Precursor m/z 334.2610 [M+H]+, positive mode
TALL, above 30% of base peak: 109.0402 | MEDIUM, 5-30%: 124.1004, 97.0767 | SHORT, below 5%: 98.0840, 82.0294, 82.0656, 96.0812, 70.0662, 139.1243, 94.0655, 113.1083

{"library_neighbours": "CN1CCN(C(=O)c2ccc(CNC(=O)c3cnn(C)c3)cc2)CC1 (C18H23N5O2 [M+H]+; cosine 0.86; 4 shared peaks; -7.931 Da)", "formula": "C18H31N5O", "precursor_ion": "C18H32N5O+", "fragments": "124.1004 C7H12N2+; 109.0402 C5H5N2O+; 98.0840 C5H10N2+; 97.0767 C5H9N2+; 82.0294 C4H4NO+", "smiles": "CCC(CC)n1ncc(C(=O)N2CC(N3CCN(C)CC3)C2)c1C", "instrument": "Bruker timsTOF Pro 2", "collision_energy": "60 eV", "ccs": "188.2"}
